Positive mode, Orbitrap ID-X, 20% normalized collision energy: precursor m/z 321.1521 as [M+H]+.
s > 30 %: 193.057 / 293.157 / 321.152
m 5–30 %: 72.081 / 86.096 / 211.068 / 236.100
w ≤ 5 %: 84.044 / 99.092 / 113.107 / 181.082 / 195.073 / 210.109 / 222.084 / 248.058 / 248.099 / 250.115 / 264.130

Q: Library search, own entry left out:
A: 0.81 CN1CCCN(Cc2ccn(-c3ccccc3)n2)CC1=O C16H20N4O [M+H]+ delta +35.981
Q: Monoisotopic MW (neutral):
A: 320.1449
Q: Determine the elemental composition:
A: C16H18F2N4O
Q: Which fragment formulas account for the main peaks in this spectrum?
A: 293.157 C15H19F2N4+, 193.057 C10H7F2N2+, 86.096 C5H12N+
Q: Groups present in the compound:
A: lactam; tertiary amine; benzene ring; piperazine; pyrazole; aryl fluoride
Q: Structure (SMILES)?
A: CC1CN(Cc2ccn(-c3c(F)cccc3F)n2)CC(=O)N1C
